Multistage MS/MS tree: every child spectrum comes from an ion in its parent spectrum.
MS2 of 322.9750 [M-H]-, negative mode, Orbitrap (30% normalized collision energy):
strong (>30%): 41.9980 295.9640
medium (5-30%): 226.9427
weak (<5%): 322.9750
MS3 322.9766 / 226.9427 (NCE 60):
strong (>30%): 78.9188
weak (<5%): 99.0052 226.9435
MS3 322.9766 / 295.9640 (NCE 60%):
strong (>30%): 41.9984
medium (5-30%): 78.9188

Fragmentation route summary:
C9H7BrF3N4O-, minus C4H4N2O gives C5H3BrF3N2-
C9H7BrF3N4O-, minus CHN gives C8H6BrF3N3O-
FORMULA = C9H8BrF3N4O
SMILES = Cc1c(Br)c(C(F)(F)F)nn1CC(=O)NCC#N
